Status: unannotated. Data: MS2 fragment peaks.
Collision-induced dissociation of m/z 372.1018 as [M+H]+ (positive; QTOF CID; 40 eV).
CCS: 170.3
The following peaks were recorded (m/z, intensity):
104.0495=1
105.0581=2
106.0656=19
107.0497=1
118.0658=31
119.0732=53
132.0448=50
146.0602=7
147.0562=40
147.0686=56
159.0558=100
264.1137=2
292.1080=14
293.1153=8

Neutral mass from [M+H]+: 372.1018 - 1.0073 = 371.0945 Da.
Accurate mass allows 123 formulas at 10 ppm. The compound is C18H17N3O4S (+1.5 ppm, 12 rings plus double bonds).
Going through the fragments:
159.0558 C9H7N2O+, loss of C9H11NO3S
147.0686 C9H9NO+, loss of C9H9N2O3S
147.0562 C8H7N2O+, loss of C10H11NO3S
132.0448 C8H6NO+, loss of C10H12N2O3S
119.0732 C8H9N+, loss of C10H9N2O4S
Which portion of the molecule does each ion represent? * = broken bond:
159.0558 *Cn1ncc(=O)c2ccccc21
147.0686 *CC(=O)Nc1ccc(C*)cc1
147.0562 *n1ncc(=O)c2ccccc21
The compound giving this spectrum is N-[4-(methanesulfonylmethyl)phenyl]-2-(4-oxo-1,4-dihydrocinnolin-1-yl)acetamide, C18H17N3O4S, SMILES CS(=O)(=O)Cc1ccc(NC(=O)Cn2ncc(=O)c3ccccc32)cc1.
